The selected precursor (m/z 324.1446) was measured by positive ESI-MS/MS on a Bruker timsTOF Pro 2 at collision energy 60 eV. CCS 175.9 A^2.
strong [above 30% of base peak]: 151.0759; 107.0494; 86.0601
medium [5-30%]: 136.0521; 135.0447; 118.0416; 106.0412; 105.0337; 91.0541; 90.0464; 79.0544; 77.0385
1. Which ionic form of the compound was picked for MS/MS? [M+H]+
2. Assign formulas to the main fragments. 151.0759 C9H11O2+, 135.0447 C8H7O2+, 107.0494 C7H7O+, 91.0541 C7H7+, 86.0601 C4H8NO+
3. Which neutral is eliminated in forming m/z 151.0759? C7H11NO4
4. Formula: C16H21NO6
5. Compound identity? 4-[3-(3,4-dimethoxyphenyl)propanoyl]morpholine-3-carboxylic acid
6. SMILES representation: COc1ccc(CCC(=O)N2CCOCC2C(=O)O)cc1OC
